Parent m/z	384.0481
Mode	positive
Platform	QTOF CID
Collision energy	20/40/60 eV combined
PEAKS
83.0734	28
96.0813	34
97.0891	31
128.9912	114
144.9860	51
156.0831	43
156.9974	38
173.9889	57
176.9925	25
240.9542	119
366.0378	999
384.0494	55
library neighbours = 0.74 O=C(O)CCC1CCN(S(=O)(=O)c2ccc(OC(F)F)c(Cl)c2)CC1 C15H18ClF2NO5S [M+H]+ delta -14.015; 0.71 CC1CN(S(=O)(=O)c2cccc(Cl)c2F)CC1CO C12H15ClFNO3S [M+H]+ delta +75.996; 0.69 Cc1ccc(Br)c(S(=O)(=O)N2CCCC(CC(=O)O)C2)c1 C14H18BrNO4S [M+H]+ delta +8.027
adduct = [M+H]+
formula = C14H16ClF2NO5S
precursor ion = C14H17ClF2NO5S+
fragments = 366.0378 C14H15ClF2NO4S+; 240.9542 C7H4ClF2O3S+; 97.0891 C6H11N+; 96.0813 C6H10N+
smiles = c1(OC(F)F)ccc(Cl)cc1S(=O)(=O)N1CCCC(CC(=O)O)C1
